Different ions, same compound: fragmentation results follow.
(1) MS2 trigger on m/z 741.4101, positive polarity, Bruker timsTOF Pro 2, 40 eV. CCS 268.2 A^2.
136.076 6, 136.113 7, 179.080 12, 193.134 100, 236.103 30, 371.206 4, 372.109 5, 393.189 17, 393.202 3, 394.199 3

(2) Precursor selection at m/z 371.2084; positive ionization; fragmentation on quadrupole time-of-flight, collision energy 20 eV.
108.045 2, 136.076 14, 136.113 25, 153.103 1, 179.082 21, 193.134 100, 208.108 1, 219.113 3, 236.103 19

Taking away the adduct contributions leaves 370.2014 from 741.4101 as [2M+H]+; 370.2011 from 371.2084 as [M+H]+.
{"formula": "C20H26N4O3", "fragments": "from the [M+H]+ precursor, 236.103 C11H14N3O3+, 193.134 C11H17N2O+, 179.082 C9H11N2O2+, 136.113 C9H14N+, 136.076 C8H10NO+", "smiles": "CCOc1ncccc1CNC(=O)NCC(=O)Nc1c(C)cc(C)cc1C"}
